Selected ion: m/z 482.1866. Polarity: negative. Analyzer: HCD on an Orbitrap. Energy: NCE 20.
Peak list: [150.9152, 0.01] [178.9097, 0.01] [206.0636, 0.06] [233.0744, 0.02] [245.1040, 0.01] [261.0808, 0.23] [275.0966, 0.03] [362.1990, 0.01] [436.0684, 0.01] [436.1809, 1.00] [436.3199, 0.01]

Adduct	[M+HCOO]-
Candidate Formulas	C23H27N5O2S (-0.3 ppm), C19H30ClF2N3O4 (-2.0 ppm), C16H30ClFN7O2P (+2.9 ppm), C11H30F2N9O3PS (-3.2 ppm); 73 CHNOPSFCl formulas within 5 ppm
Formula	C23H27N5O2S
Neutral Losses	CH2O2 (formic acid from the adduct) to 436.1809
Smiles	c1ccc(C)cc1C(=O)NCc1nnc(SCC(=O)Nc2c(C)cccc2CC)n1C
